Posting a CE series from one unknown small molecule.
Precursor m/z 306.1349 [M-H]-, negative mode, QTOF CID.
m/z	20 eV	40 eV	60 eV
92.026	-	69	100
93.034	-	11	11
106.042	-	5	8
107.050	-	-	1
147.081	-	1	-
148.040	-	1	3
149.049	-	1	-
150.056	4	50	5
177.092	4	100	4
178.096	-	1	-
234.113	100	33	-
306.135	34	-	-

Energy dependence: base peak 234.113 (C13H16NO3-) at low CE -> 92.026 (C6H4O-) at high CE.
Fragment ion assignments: 234.113 C13H16NO3-, 177.092 C11H13O2-, 150.056 C8H8NO2-, 93.034 C6H5O-, 92.026 C6H4O-
Give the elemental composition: C16H21NO5
Proposed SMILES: CN(CCC(=O)O)C(=O)c1cccc(OCC2CCCO2)c1
